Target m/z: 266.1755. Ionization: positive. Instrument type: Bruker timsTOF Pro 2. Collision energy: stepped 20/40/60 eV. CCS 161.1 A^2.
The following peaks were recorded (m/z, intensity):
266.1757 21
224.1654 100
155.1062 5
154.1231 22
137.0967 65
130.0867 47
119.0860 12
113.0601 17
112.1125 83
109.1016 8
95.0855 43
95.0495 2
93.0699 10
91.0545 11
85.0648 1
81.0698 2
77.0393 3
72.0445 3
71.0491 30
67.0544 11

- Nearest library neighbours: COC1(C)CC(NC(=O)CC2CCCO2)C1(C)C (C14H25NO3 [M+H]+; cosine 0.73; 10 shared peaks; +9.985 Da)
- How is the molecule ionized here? [M+H-NH3]+
- What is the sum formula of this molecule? C15H26N2O3
- Assigned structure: NC(=O)CC(NC(=O)CC1CCCO1)C1CCCCC1
